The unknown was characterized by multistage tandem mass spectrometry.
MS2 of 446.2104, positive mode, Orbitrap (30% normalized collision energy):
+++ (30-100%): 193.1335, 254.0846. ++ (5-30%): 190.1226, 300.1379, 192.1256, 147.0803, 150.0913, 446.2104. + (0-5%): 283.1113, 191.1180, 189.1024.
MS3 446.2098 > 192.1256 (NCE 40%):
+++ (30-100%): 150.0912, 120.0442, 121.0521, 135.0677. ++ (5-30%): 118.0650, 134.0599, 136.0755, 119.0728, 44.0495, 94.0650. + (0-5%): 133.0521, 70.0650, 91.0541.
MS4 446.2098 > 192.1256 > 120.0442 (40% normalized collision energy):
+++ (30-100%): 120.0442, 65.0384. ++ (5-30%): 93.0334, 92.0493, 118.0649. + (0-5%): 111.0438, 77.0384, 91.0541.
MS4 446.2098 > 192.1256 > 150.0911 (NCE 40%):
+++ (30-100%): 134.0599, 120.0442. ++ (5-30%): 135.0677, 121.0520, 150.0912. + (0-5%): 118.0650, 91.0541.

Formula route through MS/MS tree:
C23H32N3O4S+ -(C12H16NO3S)-> C11H16N2O+ -(C4H10N)-> C7H6NO+
C23H32N3O4S+ -(C12H16NO3S)-> C11H16N2O+ -(C2H4N)-> C9H12NO+
adduct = [M+H]+
formula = C23H31N3O4S
smiles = COc1ccccc1N1CCN(S(=O)(=O)CCNC(=O)CCCc2ccccc2)CC1
